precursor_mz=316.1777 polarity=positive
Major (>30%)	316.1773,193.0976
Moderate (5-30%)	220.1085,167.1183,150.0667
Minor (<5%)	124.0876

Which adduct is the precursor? [M+H]+
Which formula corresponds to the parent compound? C16H21N5O2
Deduced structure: CCn1ccnc1C1OCCC1C(=O)Nc1cc(C)c(C)nn1
Instrument: Bruker timsTOF Pro 2
Energy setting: 20 eV
CCS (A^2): 175.7
